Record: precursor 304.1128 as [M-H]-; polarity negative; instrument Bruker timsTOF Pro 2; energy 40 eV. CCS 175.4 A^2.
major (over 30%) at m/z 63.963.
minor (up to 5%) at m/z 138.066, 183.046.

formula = C15H19N3O2S
fragments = 63.963 O2S-
smiles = O=S(=O)(Cc1ccc(C)c(C)c1)Cc1nc(C2CC2)n[nH]1
